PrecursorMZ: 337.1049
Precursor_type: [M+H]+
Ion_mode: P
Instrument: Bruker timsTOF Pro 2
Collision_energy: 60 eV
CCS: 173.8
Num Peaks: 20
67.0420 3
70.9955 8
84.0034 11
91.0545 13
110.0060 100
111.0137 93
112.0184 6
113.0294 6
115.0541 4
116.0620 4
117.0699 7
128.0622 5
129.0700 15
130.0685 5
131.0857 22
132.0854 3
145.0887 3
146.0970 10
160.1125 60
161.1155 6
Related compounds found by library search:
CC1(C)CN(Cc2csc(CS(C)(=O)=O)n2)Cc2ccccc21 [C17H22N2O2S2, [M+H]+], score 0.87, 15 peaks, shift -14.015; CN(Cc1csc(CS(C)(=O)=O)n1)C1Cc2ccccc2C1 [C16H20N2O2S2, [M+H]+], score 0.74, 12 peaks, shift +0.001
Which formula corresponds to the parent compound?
C16H20N2O2S2
Precursor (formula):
C16H21N2O2S2+
Write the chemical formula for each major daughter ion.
160.1125 C11H14N+; 131.0857 C10H11+; 129.0700 C10H9+; 111.0137 C5H5NS+; 110.0060 C5H4NS+
Inferred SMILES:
c1(CN2CCc3ccccc3CC2)csc(CS(C)(=O)=O)n1
Which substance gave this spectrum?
3-{[2-(methanesulfonylmethyl)-1,3-thiazol-4-yl]methyl}-2,3,4,5-tetrahydro-1H-3-benzazepine
